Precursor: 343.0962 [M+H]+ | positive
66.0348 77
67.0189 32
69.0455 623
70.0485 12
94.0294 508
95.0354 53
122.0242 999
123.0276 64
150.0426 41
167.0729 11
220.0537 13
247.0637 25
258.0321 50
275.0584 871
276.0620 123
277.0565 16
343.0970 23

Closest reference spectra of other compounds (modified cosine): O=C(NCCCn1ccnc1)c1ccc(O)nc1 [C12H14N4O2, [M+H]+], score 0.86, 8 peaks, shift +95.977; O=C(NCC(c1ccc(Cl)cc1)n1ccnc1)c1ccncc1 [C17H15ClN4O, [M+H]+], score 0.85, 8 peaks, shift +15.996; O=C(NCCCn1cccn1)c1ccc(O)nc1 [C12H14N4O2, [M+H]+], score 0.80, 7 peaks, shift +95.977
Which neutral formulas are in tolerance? C10H20ClF4N2O2P (+0.6 ppm), C17H15ClN4O2 (+1.7 ppm), C19H15FO5 (-4.2 ppm), C14H19ClN4O2S (-8.2 ppm); 102 CHNOPSFCl formulas within 10 ppm
Formula: C17H15ClN4O2
Give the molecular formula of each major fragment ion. 275.0584 C14H12ClN2O2+; 122.0242 C6H4NO2+; 94.0294 C5H4NO+; 69.0455 C3H5N2+; 66.0348 C4H4N+
Give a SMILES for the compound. O=C(NCC(c1ccc(Cl)cc1)n1ccnc1)c1cc[nH]c(=O)c1
MS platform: Bruker timsTOF Pro 2
CE: stepped 20/40/60 eV
CCS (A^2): 187.4
